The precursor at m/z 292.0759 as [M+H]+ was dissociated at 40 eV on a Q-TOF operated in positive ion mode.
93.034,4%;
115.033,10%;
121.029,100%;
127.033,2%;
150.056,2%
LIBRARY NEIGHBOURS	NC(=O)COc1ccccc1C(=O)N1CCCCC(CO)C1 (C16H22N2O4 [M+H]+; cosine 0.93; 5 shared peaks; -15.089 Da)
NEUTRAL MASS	291.0678
CANDIDATE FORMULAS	C8H16F3N3OS2 (-0.2 ppm), C13H10F5NO (+1.3 ppm), C13H13N3O3S (+3.0 ppm); 49 CHNOPSFCl formulas within 10 ppm
FORMULA	C13H13N3O3S
FRAGMENTS	121.029 C7H5O2+, 115.033 C4H7N2S+, 93.034 C6H5O+
SMILES	Cc1csc(NC(=O)c2ccccc2OCC(N)=O)n1
